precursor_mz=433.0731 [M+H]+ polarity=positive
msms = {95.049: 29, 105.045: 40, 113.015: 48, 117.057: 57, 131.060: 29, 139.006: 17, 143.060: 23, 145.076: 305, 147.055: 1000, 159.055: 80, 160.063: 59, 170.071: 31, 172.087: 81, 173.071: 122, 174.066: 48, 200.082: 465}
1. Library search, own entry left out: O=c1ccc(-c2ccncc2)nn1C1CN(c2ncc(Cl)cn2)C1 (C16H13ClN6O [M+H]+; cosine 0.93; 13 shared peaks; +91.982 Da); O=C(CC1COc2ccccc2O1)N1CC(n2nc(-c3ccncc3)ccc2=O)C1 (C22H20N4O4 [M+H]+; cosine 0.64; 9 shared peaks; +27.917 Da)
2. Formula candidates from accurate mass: C19H17ClN4O4S (-0.2 ppm), C12H17FN2O14 (-1.3 ppm), C24H13FO7 (+3.0 ppm), C13H18F6O7S (-4.4 ppm); 172 CHNOPSFCl formulas within 5 ppm
3. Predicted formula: C19H17ClN4O4S
4. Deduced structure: COc1ccc(Cl)cc1S(=O)(=O)N1CC(n2nc(-c3ccncc3)ccc2=O)C1
5. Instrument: Orbitrap ID-X
6. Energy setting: NCE 60
